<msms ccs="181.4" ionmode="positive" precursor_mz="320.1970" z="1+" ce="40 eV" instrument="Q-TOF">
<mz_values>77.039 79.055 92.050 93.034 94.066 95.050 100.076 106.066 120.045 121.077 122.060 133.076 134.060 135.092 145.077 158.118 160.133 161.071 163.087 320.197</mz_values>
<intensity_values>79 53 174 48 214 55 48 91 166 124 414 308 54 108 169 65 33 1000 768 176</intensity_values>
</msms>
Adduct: [M+H]+
Precursor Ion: C17H26N3O3+
Formula: C17H25N3O3
Groups: amide; methoxy; morpholine; pyrimidine
Smiles: COCC1CN(C(=O)c2cnc(C)nc2C2CC2)CC(C)(C)O1
